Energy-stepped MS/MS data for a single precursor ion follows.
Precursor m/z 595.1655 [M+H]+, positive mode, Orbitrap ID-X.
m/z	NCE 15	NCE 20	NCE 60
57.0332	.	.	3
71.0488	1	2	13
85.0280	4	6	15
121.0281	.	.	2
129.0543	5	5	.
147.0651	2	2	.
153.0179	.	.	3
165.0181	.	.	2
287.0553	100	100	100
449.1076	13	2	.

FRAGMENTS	449.1076 C21H21O11+; 287.0553 C15H11O6+; 85.0280 C4H5O2+; 71.0488 C4H7O+
FORMULA	C27H30O15
CLASS	Flavonoid glycosides
NP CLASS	Shikimates and Phenylpropanoids > Flavonoids > Flavonols
SMILES	CC1OC(OCC2OC(Oc3c(-c4ccc(O)cc4)oc4cc(O)cc(O)c4c3=O)C(O)C(O)C2O)C(O)C(O)C1O
REPORTED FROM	Ginkgo biloba, Camellia sinensis, Prunus avium, Morinda morindoides and others
